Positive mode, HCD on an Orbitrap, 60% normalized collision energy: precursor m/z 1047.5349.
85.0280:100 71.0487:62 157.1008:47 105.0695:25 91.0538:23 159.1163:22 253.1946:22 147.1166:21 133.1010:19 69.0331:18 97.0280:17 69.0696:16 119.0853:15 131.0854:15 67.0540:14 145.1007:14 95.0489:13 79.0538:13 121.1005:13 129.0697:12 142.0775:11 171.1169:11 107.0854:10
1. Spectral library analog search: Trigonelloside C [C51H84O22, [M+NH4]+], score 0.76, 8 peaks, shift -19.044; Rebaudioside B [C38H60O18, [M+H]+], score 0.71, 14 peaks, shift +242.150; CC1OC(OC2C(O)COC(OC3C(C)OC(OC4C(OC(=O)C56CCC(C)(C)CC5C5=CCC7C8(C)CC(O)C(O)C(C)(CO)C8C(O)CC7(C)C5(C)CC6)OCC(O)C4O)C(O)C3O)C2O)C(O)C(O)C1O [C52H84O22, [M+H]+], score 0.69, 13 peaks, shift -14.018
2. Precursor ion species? [M+H]+
3. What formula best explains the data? C51H82O22
4. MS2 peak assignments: 97.0280 C5H5O2+; 85.0280 C4H5O2+; 71.0487 C4H7O+; 69.0696 C5H9+; 69.0331 C4H5O+
5. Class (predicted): Steroids and steroid derivatives
6. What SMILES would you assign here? CC1=C(CCC(C)COC2OC(CO)C(O)C(O)C2O)OC2CC3C4CC=C5CC(OC6OC(CO)C(O)C(OC7OC(CO)C(O)C(O)C7O)C6OC6OC(C)C(O)C(O)C6O)CCC5(C)C4CCC3(C)C12
7. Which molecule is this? Pseudoprotogracillin
